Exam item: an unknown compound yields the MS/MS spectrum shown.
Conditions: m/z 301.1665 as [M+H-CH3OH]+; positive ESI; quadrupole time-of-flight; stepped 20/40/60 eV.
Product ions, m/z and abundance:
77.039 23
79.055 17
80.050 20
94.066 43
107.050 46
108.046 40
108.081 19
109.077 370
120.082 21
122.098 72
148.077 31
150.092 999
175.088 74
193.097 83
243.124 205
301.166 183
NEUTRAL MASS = 332.1848
PRECURSOR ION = C16H21N4O2+
FRAGMENTS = 243.124 C13H15N4O+, 193.097 C10H13N2O2+, 175.088 C10H11N2O+, 150.092 C9H12NO+, 109.077 C6H9N2+
FORMULA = C17H24N4O3
RDBE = 8
GROUPS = methoxy; urea; pyrrolidine; furan; pyrazole
SMILES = COCc1ccc(C2CCCN2C(=O)NCCc2ccnn2C)o1
